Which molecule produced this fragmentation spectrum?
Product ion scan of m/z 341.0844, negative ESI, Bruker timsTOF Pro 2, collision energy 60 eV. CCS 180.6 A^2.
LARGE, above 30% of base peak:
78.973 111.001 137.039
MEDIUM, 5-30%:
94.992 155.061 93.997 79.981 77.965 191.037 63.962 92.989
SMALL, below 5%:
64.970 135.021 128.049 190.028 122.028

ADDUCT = [M-H]-
FORMULA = C14H19ClN4O2S
SMILES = CCCNS(=O)(=O)NCC(c1ccc(Cl)cc1)n1ccnc1
